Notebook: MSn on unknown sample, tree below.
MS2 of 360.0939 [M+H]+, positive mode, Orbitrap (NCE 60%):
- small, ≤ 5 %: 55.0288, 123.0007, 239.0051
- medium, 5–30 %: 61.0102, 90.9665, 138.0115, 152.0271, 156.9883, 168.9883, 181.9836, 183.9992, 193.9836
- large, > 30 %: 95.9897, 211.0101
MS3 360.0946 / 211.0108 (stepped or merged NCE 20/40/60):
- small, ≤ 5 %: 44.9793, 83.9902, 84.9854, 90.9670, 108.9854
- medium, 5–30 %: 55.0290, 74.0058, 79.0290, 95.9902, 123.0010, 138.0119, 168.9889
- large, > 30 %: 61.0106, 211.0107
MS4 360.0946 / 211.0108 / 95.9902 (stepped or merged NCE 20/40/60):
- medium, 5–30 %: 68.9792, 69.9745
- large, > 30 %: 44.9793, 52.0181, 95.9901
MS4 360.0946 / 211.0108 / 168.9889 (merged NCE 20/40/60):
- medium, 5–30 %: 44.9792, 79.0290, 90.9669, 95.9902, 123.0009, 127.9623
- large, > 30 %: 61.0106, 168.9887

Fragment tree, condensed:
C16H18N5OS2+, minus C9H11NO gives C7H7N4S2+, minus CH2N2 gives C6H5N2S2+
formula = C16H17N5OS2
smiles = CSc1nc(N)nc(SCC(=O)Nc2c(C)cccc2C)c1C#N
